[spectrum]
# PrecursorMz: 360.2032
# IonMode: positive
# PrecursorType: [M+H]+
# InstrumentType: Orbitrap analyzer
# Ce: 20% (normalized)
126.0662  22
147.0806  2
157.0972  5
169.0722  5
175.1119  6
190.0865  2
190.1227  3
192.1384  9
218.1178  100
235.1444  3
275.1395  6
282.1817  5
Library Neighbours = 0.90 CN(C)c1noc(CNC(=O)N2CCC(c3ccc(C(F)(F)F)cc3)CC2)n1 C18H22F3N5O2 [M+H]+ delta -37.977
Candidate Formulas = C10H27ClFN9O2 (-0.3 ppm), C18H25N5O3 (+0.5 ppm), C14H30FNO8 (+1.1 ppm), C14H29F3N3O2P (+2.7 ppm), C17H30ClN3O3 (-4.6 ppm); 21 CHNOPSFCl formulas within 5 ppm
Formula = C18H25N5O3
Smiles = COc1cccc(C2CCN(C(=O)NCc3nc(N(C)C)no3)CC2)c1
